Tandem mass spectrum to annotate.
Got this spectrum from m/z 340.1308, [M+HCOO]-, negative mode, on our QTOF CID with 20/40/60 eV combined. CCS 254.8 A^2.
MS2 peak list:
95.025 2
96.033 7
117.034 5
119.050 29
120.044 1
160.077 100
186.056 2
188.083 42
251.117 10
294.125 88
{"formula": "C17H17N3O2", "smiles": "CC(NC(=O)NCc1cccnc1)c1cc2ccccc2o1", "name": "3-[1-(1-benzofuran-2-yl)ethyl]-1-[(pyridin-3-yl)methyl]urea"}
